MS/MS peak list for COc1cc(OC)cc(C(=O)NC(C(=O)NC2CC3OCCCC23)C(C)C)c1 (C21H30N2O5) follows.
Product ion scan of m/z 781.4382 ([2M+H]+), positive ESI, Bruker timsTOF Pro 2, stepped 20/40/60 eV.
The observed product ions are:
391.2239 : 100 "C21H31N2O5+" | 264.1234 : 50 "C14H18NO4+" | 236.1278 : 59 "C13H18NO3+" | 165.0558 : 46 "C9H9O3+" | 165.0524 : 8 | 128.1069 : 86 "C7H14NO+" | 111.0811 : 9 "C7H11O+" | 93.0698 : 2 "C7H9+" | 84.0817 : 3 "C5H10N+"
CCS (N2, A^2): 280.0
